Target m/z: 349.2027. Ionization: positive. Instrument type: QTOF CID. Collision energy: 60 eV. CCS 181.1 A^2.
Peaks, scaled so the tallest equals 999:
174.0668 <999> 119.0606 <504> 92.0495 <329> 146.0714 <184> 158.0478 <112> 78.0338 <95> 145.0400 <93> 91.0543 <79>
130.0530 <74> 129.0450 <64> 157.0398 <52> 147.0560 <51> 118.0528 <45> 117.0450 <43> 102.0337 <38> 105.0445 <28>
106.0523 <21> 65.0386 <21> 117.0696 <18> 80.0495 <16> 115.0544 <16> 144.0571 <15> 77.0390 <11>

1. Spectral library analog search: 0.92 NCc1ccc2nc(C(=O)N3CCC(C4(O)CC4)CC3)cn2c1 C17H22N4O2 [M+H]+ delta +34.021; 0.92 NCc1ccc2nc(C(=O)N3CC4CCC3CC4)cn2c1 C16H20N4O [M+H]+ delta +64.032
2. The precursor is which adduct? [M+H]+
3. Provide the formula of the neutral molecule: C21H24N4O
4. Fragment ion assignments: 174.0668 C9H8N3O+, 158.0478 C9H6N2O+, 146.0714 C8H8N3+, 119.0606 C7H7N2+, 92.0495 C6H6N+
5. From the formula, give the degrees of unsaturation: 12
6. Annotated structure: C(CC1CCCN1C(=O)c1cn2cc(CN)ccc2n1)c1ccccc1
